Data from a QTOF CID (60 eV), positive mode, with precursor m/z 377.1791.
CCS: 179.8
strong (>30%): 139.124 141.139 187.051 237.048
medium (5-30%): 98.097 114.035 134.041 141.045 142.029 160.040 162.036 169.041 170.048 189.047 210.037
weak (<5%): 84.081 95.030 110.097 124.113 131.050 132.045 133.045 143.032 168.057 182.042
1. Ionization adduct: [M+H]+
2. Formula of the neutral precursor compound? C19H22F2N4O2
3. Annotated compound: 3-[3-(difluoromethoxy)phenyl]-4-{octahydro-1H-pyrido[1,2-a]pyrazine-2-carbonyl}-1H-pyrazole
4. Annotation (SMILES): C(=O)(c1c[nH]nc1-c1cccc(OC(F)F)c1)N1CCN2CCCCC2C1
